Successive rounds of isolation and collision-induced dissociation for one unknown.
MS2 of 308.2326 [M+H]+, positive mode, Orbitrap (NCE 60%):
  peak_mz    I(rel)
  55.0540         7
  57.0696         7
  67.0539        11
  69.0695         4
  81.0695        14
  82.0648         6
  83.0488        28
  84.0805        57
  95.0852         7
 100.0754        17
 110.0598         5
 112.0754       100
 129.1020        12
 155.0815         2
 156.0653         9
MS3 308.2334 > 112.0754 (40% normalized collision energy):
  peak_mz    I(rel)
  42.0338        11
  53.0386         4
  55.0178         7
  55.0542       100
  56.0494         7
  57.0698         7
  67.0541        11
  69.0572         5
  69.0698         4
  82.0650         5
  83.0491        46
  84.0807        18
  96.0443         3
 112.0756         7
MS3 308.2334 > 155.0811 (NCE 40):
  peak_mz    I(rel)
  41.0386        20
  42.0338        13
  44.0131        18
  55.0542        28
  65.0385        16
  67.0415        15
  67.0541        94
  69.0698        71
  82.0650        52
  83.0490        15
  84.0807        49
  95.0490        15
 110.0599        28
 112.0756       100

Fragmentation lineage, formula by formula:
C17H30N3O2+ -(C11H20N2O)-> C6H10NO+
C17H30N3O2+ -(C10H19N)-> C7H11N2O2+
formula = C17H29N3O2
smiles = CC1CN(C(=O)NC2CCC3CCCCC3C2)CC1C(N)=O
